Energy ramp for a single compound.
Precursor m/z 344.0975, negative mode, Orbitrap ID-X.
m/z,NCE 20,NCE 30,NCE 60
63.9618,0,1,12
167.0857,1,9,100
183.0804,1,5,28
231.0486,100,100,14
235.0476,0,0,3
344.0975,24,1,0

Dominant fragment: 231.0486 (C13H11O2S-) at low energy, 167.0857 (C13H11-) at high energy.
In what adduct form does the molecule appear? [M-H]-. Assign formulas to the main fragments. 231.0486 C13H11O2S-, 167.0857 C13H11-, 63.9618 O2S-. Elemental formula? C18H19NO4S. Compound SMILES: Cc1ccc(-c2ccc(S(=O)(=O)N3CCCC3C(=O)O)cc2)cc1.
